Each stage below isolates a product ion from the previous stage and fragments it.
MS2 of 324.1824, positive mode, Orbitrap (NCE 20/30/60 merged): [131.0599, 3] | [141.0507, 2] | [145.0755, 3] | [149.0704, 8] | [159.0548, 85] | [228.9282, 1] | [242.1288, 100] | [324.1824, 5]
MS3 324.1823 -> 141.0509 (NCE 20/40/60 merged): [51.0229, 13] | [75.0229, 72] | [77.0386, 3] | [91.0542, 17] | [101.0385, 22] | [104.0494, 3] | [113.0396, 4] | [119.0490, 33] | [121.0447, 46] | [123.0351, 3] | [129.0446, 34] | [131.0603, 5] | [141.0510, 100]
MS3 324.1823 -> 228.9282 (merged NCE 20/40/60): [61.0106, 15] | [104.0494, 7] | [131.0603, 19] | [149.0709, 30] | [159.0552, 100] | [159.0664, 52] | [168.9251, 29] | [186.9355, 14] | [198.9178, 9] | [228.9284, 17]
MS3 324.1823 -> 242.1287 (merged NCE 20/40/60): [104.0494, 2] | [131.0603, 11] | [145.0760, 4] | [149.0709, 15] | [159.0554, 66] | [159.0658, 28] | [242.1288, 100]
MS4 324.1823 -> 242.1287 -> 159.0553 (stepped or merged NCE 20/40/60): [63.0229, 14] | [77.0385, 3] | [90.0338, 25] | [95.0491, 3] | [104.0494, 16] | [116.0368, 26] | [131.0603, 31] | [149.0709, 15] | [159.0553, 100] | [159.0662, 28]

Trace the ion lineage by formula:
C18H22N5O+ -(C4H6N2)-> C14H16N3O+ -(C5H9N)-> C9H7N2O+
Ion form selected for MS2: [M+H]+
Molecular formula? C18H21N5O
Candidate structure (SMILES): Cc1nccn1CC1CCCN1C(=O)c1ccc2c(c1)ncn2C
